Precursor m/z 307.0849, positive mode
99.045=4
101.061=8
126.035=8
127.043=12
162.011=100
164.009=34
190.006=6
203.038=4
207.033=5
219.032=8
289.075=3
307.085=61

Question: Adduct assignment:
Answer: [M+H]+
Question: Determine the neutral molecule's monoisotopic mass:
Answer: 306.0771
Question: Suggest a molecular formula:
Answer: C15H15ClN2O3
Question: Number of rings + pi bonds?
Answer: 9
Question: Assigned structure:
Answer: C1COC(CNC(=O)c2ccc3ccc(Cl)cc3n2)CO1
Question: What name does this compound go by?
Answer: 7-chloro-N-[(1,4-dioxan-2-yl)methyl]quinoline-2-carboxamide
Question: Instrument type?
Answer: Bruker timsTOF Pro 2
Question: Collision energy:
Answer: stepped 20/40/60 eV
Question: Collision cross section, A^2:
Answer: 172.8
